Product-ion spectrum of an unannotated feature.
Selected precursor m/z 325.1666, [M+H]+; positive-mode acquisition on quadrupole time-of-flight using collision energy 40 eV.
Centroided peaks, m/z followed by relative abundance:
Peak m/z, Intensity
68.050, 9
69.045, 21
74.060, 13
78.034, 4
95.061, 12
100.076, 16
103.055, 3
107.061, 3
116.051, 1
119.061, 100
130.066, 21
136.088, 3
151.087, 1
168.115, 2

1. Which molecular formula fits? C18H20N4O2
2. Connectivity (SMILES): COC1CC(c2ncc[nH]2)N(C(=O)CCc2ccc(C#N)cc2)C1
